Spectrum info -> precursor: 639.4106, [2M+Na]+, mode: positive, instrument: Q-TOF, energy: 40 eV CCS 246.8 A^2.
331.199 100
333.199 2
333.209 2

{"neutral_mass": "308.2100", "formula": "C17H28N2O3", "fragments": "331.199 C17H28N2NaO3+", "rdbe": "5"}
